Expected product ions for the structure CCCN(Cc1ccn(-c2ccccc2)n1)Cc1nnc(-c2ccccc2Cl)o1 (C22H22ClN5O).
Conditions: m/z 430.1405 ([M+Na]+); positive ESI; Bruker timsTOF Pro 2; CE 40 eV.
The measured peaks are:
| m/z | rel. int. |
|---|---|
| 85.028 | 2 |
| 139.001 | 2 |
| 157.076 | 100 |
| 228.147 | 27 |
| 228.155 | 15 |
| 285.046 | 4 |
| 303.063 | 2 |
| 318.044 | 2 |
| 318.052 | 3 |
| 319.061 | 3 |
| 430.142 | 8 |
